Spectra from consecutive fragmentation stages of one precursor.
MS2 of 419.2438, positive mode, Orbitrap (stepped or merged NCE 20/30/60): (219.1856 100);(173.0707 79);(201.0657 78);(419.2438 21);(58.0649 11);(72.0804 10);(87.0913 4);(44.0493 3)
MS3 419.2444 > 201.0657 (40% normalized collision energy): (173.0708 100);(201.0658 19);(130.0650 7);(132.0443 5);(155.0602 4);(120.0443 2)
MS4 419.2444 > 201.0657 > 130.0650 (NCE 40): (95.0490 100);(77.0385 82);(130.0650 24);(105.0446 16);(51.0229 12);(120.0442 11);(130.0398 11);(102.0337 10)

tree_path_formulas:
C25H31N4O2+ -(C14H22N2)-> C11H9N2O2+ -(C2HNO2)-> C9H8N+
Q: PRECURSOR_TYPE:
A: [M+H]+
Q: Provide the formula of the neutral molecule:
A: C25H30N4O2
Q: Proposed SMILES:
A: O=C(CCc1nc2ccccc2c(=O)[nH]1)N1CCCN(CCCc2ccccc2)CC1
